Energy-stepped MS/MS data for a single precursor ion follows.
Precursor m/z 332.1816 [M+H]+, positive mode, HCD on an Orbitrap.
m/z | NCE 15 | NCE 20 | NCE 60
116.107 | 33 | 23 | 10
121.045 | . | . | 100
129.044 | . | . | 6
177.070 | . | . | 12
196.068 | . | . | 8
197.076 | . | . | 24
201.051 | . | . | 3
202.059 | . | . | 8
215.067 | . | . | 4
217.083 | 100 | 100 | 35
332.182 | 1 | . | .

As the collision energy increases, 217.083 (C14H11F2+) gives way to 121.045 (C8H6F+) as the dominant ion.
1. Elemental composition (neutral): C20H23F2NO
2. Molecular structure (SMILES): Fc1ccc(C(C)(OCCN2CCCC2)c2ccc(F)cc2)cc1
3. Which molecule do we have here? 1-{2-[1,1-bis(4-fluorophenyl)ethoxy]ethyl}pyrrolidine
